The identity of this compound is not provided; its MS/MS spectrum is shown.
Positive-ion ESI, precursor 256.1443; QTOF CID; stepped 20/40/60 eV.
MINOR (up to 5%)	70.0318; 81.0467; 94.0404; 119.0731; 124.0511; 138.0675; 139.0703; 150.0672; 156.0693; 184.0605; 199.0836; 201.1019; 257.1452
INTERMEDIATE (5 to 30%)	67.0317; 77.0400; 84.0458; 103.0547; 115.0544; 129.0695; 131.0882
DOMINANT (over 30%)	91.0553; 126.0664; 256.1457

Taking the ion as [M+H]+, the neutral mass is 256.1443 - 1.0073 = 255.1370 Da.
Of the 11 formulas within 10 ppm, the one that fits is C15H17N3O (-0.5 ppm, RDBE 9).
The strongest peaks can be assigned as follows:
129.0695 C10H9+, loss of C5H9N3O
126.0664 C5H8N3O+, loss of C10H10
115.0544 C9H7+, loss of C6H11N3O
103.0547 C8H7+, loss of C7H11N3O
91.0553 C7H7+, loss of C8H11N3O
Fragment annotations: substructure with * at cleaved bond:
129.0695 *CC1(c2ccccc2)CC1
126.0664 *Nc1nccc(OC)n1
115.0544 *C1(c2ccccc2)CC1
All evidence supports C15H17N3O with the connectivity c1ccc(C2(CNc3nccc(OC)n3)CC2)cc1.
